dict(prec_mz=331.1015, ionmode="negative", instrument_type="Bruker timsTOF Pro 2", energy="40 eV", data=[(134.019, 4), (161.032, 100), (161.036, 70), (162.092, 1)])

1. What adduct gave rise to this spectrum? [M+HCOO]-
2. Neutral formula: C12H13F3N4O
3. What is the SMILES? CC(C)(C#N)CNC(=O)Nc1cc(C(F)(F)F)ccn1
4. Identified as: 3-(2-cyano-2,2-dimethylethyl)-1-[4-(trifluoromethyl)pyridin-2-yl]urea
